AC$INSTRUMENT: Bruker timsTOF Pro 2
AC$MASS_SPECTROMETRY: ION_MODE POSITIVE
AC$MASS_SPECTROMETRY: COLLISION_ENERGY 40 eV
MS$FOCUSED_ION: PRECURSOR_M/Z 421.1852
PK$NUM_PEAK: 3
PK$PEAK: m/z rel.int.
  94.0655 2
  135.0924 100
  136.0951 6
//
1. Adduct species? [M+H]+
2. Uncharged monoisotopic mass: 420.1773
3. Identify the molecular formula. C21H23F3N4O2
4. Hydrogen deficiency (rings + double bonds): 11
5. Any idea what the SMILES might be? FC(F)(F)c1cccc(CN2CC(C(=O)NC3CCCc4c3cnn4C)CC2=O)c1
